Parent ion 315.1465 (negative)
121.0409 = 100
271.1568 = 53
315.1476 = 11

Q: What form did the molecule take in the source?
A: [M-H]-
Q: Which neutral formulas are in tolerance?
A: C16H20N4O3 (+0.7 ppm), C13H26F2O4S (+5.7 ppm), C11H26F2N4S2 (-9.2 ppm); 38 CHNOPSFCl formulas within 10 ppm
Q: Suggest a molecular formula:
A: C16H20N4O3
Q: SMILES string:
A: CCC(NC(=O)c1cccc(C(=O)O)n1)c1c(C)nn(C)c1C
Q: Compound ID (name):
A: 6-{[1-(1,3,5-trimethyl-1H-pyrazol-4-yl)propyl]carbamoyl}pyridine-2-carboxylic acid
Q: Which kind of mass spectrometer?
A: Bruker timsTOF Pro 2
Q: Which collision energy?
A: 20 eV
Q: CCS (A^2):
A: 182.9
